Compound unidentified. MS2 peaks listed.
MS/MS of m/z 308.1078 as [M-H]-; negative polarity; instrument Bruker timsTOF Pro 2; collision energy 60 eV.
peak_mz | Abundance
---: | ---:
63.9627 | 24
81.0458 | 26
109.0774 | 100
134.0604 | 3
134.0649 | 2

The [M-H]- assignment implies a neutral mass of 308.1078 + 1.0073 = 309.1151 Da.
Elemental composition C14H19N3O3S (+1.2 ppm, RDBE 7), picked from 39 formulas within 10 ppm.
Diagnostic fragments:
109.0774 C6H9N2-, loss of C8H9NO3S
81.0458 C4H5N2-, loss of C10H13NO3S
63.9627 O2S-, loss of C14H18N3O
Fragment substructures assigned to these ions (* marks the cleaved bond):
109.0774 *c1cn(CC)c(C)n1
81.0458 *c1cn(*)c(C)n1
Assigned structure n1(CC)cc(S(=O)(=O)Nc2ccc(C)c(O)c2C)nc1C; molecular formula C14H19N3O3S.
